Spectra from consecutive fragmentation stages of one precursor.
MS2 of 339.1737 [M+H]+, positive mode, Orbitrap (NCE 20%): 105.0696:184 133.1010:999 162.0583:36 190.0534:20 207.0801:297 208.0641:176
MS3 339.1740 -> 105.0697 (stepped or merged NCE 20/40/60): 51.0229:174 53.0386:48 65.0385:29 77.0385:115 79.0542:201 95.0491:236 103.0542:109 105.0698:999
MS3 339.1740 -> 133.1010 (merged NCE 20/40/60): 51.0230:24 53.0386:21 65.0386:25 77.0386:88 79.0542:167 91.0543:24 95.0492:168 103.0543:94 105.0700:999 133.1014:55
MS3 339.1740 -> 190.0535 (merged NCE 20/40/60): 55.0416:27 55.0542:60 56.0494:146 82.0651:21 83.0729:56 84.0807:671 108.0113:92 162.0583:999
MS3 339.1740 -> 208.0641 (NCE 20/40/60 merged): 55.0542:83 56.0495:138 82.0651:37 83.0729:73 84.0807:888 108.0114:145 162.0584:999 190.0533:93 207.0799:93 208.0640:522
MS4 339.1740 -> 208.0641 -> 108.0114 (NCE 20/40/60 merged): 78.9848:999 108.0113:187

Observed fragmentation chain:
C17H27N2O3S+ -(C9H18N2O3S)-> C8H9+
C17H27N2O3S+ -(C7H14N2O3S)-> C10H13+
C17H27N2O3S+ -(C10H15N)-> C7H12NO3S+
What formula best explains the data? C17H26N2O3S. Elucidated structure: Cc1ccc(C(CC)NC(=O)C2CCCN(S(C)(=O)=O)C2)cc1.
